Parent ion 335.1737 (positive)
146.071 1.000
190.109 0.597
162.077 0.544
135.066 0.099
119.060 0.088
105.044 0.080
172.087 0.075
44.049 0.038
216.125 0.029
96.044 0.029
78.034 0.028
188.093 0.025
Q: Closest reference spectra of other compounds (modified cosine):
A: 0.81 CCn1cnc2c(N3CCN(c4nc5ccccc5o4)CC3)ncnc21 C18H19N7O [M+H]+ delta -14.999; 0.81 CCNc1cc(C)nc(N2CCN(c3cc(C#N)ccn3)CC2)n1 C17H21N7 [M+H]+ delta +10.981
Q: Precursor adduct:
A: [M+H]+
Q: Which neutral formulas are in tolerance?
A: C14H19FN8O (-0.5 ppm), C17H18N8 (+2.9 ppm), C11H25F3N4O2S (+4.2 ppm); 16 CHNOPSFCl formulas within 5 ppm
Q: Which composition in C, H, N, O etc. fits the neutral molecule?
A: C17H18N8
Q: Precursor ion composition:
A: C17H19N8+
Q: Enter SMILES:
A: c1ccnc(N2CCN(c3ncnc4c3ncn4CC)CC2)c1C#N
Q: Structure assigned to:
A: 2-[4-(9-ethyl-9H-purin-6-yl)piperazin-1-yl]pyridine-3-carbonitrile
Q: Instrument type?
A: Orbitrap ID-X
Q: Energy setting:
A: 60% (normalized)
